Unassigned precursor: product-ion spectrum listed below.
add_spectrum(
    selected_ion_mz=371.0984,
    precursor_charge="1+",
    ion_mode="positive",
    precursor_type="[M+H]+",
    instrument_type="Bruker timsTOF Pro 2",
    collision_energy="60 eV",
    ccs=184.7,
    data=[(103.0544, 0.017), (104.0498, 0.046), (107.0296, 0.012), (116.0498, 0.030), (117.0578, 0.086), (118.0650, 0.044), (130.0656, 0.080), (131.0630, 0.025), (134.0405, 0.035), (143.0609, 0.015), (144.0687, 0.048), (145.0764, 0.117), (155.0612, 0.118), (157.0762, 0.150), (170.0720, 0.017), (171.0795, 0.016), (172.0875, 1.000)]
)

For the [M+H]+ case the neutral comes to 371.0984 - 1.0073 = 370.0911 Da.
Formula: C18H15FN4O2S, +3.1 ppm, RDBE 13 (one of 145 candidates at 10 ppm).
Key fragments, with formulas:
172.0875 C10H10N3+, loss of C8H6FNO2S
157.0762 C10H9N2+, loss of C8H7FN2O2S
145.0764 C9H9N2+, loss of C9H7FN2O2S
144.0687 C9H8N2+, loss of C9H8FN2O2S
104.0498 C7H6N+, loss of C11H10FN3O2S
Fragment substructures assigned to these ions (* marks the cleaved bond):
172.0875 *NCc1ccccc1-n1ccnc1
157.0762 *Cc1ccccc1-n1ccnc1
145.0764 *c1ccccc1-n1ccnc1
144.0687 *c1ccccc1-n1ccnc1
Candidate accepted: N#Cc1ccc(CS(=O)(=O)NCc2ccccc2-n2ccnc2)c(F)c1, C18H15FN4O2S.
